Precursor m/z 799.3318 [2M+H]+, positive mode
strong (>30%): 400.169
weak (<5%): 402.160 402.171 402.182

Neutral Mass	399.1617
Formula	C21H25N3O3S
Precursor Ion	C42H51N6O6S2+
Instrument	Bruker timsTOF Pro 2
Collision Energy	20 eV
Ccs	268.4
